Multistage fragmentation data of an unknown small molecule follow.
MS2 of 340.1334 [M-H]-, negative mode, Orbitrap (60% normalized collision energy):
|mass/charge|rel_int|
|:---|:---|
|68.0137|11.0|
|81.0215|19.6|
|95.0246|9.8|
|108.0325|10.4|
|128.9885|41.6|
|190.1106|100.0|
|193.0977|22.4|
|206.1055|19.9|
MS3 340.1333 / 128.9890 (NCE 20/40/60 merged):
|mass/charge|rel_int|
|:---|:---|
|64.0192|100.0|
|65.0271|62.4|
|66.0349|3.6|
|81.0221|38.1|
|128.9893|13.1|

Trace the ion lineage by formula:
C15H22N3O4S-, minus C11H19N2O2 gives C4H3NO2S-
MolecularFormula:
C15H23N3O4S
2D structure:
C1CCCCC1NC(=O)c1cc(S(=O)(=O)N2CCOCC2)c[nH]1
